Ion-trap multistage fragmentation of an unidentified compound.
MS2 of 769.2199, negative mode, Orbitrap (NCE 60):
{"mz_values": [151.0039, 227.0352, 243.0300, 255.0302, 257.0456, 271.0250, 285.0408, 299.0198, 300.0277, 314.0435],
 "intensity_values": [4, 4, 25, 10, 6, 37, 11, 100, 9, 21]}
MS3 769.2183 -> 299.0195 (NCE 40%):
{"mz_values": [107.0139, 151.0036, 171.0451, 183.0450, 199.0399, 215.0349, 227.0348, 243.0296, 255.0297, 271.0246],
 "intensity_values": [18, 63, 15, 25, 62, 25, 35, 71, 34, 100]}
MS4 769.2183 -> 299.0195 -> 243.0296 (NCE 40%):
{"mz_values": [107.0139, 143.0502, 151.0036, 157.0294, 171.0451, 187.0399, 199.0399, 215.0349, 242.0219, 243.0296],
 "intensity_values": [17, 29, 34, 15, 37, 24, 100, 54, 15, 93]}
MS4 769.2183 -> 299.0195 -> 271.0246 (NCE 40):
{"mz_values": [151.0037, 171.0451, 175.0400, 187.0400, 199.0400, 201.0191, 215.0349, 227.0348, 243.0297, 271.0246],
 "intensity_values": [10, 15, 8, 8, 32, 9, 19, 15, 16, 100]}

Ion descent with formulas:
C34H41O20- -(C19H34O13)-> C15H7O7- -(C2O2)-> C13H7O5-
C34H41O20- -(C19H34O13)-> C15H7O7- -(CO)-> C14H7O6-
Determine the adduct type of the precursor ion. [M-H]-. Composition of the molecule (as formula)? C34H42O20. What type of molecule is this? Flavonoid glycosides. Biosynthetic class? Shikimates and Phenylpropanoids; Flavonoids. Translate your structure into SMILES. COc1cc(-c2oc3cc(O)cc(O)c3c(=O)c2OC2OC(COC3OC(C)C(O)C(O)C3O)C(O)C(O)C2OC2OC(C)C(O)C(O)C2O)ccc1O. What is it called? Typhaneoside. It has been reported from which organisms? Calendula officinalis.
